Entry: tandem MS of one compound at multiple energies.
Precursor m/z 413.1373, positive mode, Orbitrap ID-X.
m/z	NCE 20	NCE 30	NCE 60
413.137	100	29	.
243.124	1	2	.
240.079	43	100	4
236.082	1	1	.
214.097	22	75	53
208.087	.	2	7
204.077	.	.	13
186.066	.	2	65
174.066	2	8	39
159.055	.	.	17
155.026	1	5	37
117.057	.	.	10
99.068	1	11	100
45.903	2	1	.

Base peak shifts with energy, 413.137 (C21H22ClN4O3+) first, then 99.068 (C5H9NO+) at the top of the ramp.
Question: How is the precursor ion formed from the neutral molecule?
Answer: [M+H]+
Question: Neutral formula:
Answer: C21H21ClN4O3
Question: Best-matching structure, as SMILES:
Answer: Cc1cc(OCC(=O)NCCCn2nc(-c3ccncc3)ccc2=O)ccc1Cl
